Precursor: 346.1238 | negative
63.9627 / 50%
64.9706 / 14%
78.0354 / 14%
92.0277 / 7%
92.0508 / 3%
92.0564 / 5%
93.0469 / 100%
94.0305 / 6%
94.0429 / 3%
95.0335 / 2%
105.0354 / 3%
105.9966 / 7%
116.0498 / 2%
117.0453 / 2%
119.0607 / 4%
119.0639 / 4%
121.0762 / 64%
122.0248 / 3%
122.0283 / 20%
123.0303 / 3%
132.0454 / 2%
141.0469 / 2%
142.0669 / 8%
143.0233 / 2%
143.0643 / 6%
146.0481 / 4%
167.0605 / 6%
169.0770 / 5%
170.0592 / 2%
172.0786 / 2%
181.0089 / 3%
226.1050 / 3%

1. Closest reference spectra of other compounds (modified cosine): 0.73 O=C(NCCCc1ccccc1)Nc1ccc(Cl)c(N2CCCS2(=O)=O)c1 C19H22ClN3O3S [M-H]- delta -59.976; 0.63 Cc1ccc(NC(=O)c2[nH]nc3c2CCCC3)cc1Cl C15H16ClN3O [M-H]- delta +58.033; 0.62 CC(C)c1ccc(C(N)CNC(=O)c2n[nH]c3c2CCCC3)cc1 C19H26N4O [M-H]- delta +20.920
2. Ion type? [M-H]-
3. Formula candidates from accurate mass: C17H21N3O3S (+2.1 ppm), C17H21F4NS (-5.8 ppm), C10H18FN9O2S (+6.5 ppm); 72 CHNOPSFCl formulas within 10 ppm
4. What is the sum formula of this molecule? C17H21N3O3S
5. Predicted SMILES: CCN(C(=O)c1cccc(S(=O)(=O)NC(C)C)c1)c1ccncc1
6. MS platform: Bruker timsTOF Pro 2
7. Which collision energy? 60 eV
8. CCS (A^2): 182.7
